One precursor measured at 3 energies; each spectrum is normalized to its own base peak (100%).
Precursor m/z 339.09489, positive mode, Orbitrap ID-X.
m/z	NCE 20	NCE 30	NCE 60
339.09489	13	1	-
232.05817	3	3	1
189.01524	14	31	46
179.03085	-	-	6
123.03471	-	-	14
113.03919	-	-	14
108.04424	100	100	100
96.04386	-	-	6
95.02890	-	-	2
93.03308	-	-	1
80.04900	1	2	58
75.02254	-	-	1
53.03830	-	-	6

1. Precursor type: [M+H]+
2. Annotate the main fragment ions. 189.01524 C8H4F3O2+; 108.04424 C6H6NO+; 80.04900 C5H6N+
3. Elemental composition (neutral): C16H13F3N2O3
4. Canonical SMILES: FC(F)(F)Oc1ccc(C(=O)N2CCOc3ncccc3C2)cc1
